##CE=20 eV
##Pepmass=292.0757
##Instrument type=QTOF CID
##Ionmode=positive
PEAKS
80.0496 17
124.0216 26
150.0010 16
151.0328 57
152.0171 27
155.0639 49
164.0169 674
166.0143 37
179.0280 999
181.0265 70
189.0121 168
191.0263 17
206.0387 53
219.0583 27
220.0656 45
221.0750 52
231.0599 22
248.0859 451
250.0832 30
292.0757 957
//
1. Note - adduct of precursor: [M+H]+
2. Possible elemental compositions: C13H13N3O3S (+2.3 ppm), C8H13F4N3O2S (+6.7 ppm), C12H16Cl2FN3 (-7.2 ppm); 49 CHNOPSFCl formulas within 10 ppm
3. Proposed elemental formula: C13H13N3O3S
4. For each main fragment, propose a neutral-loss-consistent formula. 248.0859 C12H14N3OS+, 206.0387 C9H8N3OS+, 164.0169 C8H6NOS+
5. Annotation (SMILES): CCCc1nn(Cc2csc(-c3ccoc3)n2)c(=O)o1
6. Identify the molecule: 3-{[2-(furan-3-yl)-1,3-thiazol-4-yl]methyl}-5-propyl-2,3-dihydro-1,3,4-oxadiazol-2-one
